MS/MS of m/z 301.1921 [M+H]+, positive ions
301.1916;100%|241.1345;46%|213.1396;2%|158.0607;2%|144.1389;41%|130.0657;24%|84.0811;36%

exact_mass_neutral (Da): 300.1838
Formula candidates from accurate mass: C17H29ClO2 (-2.6 ppm), C18H24N2O2 (+3.5 ppm), C15H28ClF3 (+5.5 ppm); 19 CHNOPSFCl formulas within 10 ppm
Molecular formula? C18H24N2O2
Marker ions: 130.0657 = indolylmethyl (quinolinium); 84.0811 = tetrahydropyridinium (piperidine type)
Q: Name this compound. 2-(1H-indol-3-yl)-1-(3-propoxypiperidin-1-yl)ethan-1-one
Which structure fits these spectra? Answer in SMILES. CCCOC1CCCN(C(=O)Cc2c[nH]c3ccccc23)C1
Which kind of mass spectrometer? Bruker timsTOF Pro 2
Collision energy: 20 eV
CCS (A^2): 172.4
